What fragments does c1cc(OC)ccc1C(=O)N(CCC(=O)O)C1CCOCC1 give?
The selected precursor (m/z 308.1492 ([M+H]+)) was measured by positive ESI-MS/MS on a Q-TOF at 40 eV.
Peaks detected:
{135.0448=100 107.0499=12 92.0262=2 77.0387=10}
